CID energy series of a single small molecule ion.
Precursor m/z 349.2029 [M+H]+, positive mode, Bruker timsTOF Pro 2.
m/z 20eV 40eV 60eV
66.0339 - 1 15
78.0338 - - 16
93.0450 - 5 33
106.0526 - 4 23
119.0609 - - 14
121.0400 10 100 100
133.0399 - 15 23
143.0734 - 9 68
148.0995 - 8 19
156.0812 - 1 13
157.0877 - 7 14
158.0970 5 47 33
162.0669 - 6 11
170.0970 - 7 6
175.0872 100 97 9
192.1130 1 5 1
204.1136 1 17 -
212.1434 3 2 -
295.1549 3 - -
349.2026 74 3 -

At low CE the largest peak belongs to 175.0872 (C10H11N2O+); by high CE, 121.0400 (C6H5N2O+) is largest.
- What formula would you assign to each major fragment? 204.1136 C11H14N3O+; 175.0872 C10H11N2O+; 162.0669 C8H8N3O+; 158.0970 C11H12N+; 157.0877 C11H11N+; 156.0812 C11H10N+; 148.0995 C9H12N2+; 143.0734 C10H9N+
- Anyone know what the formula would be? C21H24N4O
- Molecular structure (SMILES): Cc1cccc2[nH]cc(CCNC(=O)c3ccc(NCC4CC4)nc3)c12
